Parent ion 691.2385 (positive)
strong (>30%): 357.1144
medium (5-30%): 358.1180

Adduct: [2M+Na]+
Formula: C16H16F2N4O2
Instrument: Bruker timsTOF Pro 2
Collision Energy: 40 eV
Ccs: 260.2
